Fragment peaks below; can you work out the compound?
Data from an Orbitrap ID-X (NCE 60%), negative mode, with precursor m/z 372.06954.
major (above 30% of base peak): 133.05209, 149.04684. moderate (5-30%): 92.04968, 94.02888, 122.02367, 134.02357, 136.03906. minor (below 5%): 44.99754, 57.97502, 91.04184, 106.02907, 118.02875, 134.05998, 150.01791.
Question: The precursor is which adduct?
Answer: [M+HCOO]-
Question: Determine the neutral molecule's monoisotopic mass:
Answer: 327.0711
Question: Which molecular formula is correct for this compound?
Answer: C13H17N3O3S2
Question: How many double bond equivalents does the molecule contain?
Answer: 7
Question: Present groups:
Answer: amide; sulfonamide; thioether; benzene ring
Question: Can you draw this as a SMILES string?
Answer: N1=C(SCC)N(S(=O)(=O)c2ccc(NC(C)=O)cc2)CC1
